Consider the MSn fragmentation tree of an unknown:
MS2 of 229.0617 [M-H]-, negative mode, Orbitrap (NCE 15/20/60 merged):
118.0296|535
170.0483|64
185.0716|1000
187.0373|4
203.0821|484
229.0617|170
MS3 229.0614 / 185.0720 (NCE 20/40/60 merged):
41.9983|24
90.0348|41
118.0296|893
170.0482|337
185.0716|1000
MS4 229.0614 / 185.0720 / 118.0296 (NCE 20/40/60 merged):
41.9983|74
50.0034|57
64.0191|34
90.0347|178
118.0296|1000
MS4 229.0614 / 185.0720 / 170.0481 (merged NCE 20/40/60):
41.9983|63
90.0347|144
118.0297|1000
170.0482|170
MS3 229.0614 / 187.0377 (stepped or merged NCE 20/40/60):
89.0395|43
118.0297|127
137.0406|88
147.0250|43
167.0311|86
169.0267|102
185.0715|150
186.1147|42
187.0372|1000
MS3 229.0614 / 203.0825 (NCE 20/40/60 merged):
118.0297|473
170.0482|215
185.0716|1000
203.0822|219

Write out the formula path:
C12H9N2O3-, minus CO2 gives C11H9N2O-, minus CH3 gives C10H6N2O-
1. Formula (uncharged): C12H10N2O3
2. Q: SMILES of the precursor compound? COc1ccccc1-c1ncc(C(=O)O)cn1
